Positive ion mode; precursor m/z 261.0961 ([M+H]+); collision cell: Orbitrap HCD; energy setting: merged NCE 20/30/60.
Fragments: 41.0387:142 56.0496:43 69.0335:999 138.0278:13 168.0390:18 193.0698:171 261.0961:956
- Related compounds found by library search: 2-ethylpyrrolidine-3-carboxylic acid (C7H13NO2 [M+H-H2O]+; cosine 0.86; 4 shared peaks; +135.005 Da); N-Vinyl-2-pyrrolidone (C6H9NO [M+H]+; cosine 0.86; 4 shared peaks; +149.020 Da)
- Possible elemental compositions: C6H17ClN4O5 (+0.3 ppm), C10H11F3N4O (+1.3 ppm), C12H15ClF2N2 (-1.4 ppm); 11 CHNOPSFCl formulas within 5 ppm
- State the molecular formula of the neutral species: C10H11F3N4O
- How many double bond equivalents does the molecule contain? 6
- Structure, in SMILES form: O=C(C1CC1)N1CCn2c(nnc2C(F)(F)F)C1
